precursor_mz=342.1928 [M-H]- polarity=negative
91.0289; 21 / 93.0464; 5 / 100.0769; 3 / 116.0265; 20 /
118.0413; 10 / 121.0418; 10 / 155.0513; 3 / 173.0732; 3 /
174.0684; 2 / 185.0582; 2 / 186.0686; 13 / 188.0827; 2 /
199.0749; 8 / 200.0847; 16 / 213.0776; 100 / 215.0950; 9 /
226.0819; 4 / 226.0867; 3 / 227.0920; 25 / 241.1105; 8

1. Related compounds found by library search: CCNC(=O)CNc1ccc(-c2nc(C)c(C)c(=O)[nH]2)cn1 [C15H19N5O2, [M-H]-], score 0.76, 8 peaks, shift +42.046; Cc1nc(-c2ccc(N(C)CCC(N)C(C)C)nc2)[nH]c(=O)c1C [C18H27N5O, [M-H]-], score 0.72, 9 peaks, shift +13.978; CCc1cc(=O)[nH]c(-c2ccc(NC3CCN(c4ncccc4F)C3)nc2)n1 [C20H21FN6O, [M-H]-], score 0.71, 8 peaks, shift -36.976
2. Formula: C18H25N5O2
3. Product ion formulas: 227.0920 C12H11N4O-; 213.0776 C11H9N4O-; 200.0847 C11H10N3O-; 186.0686 C10H8N3O-; 91.0289 C5H3N2-
4. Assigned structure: CCc1cc(=O)[nH]c(-c2ccc(NCCNC(=O)C(C)(C)C)nc2)n1
5. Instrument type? Bruker timsTOF Pro 2
6. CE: 60 eV
7. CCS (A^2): 206.4
